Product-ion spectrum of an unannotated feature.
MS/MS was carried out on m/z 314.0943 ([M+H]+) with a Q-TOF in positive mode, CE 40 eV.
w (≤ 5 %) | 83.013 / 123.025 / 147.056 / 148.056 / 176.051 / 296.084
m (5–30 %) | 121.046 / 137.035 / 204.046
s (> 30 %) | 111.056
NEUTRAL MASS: 313.0863
PRECURSOR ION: C16H13FN3O3+
FORMULA: C16H12FN3O3
RDBE: 12
GROUPS: amide, phenol, benzene ring, pyridine, aryl fluoride
SMILES: C(=O)(Cc1coc(-c2ccc(F)cc2)n1)Nc1cnccc1O
